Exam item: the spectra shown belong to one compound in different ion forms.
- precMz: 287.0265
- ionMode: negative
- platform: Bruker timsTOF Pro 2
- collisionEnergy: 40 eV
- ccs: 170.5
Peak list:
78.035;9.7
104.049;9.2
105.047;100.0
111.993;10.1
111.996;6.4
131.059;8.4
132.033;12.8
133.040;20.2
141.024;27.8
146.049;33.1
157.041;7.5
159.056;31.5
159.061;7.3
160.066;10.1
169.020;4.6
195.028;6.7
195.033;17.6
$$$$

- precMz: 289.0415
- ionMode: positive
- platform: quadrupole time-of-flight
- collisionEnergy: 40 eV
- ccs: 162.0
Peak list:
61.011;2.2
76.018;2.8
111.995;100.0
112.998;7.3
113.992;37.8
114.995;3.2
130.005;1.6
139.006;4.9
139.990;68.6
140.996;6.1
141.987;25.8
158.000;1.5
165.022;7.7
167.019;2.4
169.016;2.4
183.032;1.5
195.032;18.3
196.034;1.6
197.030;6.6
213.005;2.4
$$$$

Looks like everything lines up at 288.0338 from 287.0265 as [M-H]-; 288.0342 from 289.0415 as [M+H]+ neutral.
Provide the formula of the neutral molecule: C11H13ClN2O3S
Fragment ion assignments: from the [M-H]- precursor, 195.033 C9H8ClN2O-, 159.056 C9H7N2O-, 146.049 C8H6N2O-, 141.024 C6H6ClN2-, 133.040 C7H5N2O-
Structure, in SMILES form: CSCCC(NC(=O)c1cc(Cl)ccn1)C(=O)O
